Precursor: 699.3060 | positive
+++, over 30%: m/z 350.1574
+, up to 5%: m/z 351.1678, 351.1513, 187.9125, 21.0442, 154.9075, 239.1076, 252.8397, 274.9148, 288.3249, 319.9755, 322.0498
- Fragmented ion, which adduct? [2M+H]+
- Monoisotopic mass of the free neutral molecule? 349.1489
- Which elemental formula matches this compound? C19H21F2NO3
- Structure, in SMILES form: OC1(C(F)F)CCN(C(=O)c2c(-c3ccccc3)oc(C)c2C)CC1
- Instrument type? Bruker timsTOF Pro 2
- Collision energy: 20 eV
- CCS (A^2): 242.1
